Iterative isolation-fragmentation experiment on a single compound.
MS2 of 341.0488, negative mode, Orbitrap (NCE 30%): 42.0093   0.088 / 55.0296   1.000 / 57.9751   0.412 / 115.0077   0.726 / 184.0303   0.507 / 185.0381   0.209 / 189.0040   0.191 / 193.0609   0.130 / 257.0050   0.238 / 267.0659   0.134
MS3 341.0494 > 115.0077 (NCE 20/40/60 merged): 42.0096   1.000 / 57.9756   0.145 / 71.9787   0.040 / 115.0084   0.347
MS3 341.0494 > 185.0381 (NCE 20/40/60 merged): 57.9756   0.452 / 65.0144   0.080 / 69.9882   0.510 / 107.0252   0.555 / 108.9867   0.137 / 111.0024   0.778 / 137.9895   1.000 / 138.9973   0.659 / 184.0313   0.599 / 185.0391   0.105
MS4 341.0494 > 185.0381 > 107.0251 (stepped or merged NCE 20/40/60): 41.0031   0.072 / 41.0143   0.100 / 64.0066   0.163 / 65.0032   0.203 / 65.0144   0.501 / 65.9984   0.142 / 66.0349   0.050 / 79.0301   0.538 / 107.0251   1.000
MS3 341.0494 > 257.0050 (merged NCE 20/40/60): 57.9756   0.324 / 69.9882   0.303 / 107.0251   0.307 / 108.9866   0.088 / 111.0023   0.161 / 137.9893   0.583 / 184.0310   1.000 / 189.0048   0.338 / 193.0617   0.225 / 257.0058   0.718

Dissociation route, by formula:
C11H13N6O3S2- -(C9H10N2O3S)-> C2H3N4S-
C11H13N6O3S2- -(C4H4N4OS)-> C7H9N2O2S-
C11H13N6O3S2- -(C2H4N4)-> C9H9N2O3S2-
1. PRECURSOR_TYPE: [M-H]-
2. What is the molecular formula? C11H14N6O3S2
3. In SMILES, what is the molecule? CCOC(=O)c1sc(NC(=O)CSc2nnnn2C)nc1C
